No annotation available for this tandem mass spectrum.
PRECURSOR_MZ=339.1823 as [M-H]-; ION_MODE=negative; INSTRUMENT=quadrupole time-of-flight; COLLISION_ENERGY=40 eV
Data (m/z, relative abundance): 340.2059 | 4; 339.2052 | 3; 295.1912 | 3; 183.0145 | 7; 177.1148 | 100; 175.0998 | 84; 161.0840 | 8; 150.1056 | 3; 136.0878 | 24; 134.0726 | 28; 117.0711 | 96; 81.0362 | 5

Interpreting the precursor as [M-H]- gives M = 339.1823 + 1.0073, i.e. 340.1896 Da.
Mass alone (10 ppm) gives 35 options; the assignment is C19H24N4O2, error -1.0 ppm, RDBE 10.
With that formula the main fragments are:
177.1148 C9H13N4-, loss of C10H10O2
175.0998 C9H11N4-, loss of C10H12O2
161.0840 C8H9N4-, loss of C11H14O2
136.0878 C7H10N3-, loss of C12H13NO2
134.0726 C7H8N3-, loss of C12H15NO2
117.0711 C9H9-, loss of C10H14N4O2
81.0362 C5H5O-, loss of C14H18N4O
This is 3-phenyl-1-({5H,6H,7H,8H,9H-[1,2,4]triazolo[4,3-a]azepin-3-yl}methyl)pyrrolidine-3-carboxylic acid (C19H24N4O2): O=C(O)C1(c2ccccc2)CCN(Cc2nnc3n2CCCCC3)C1
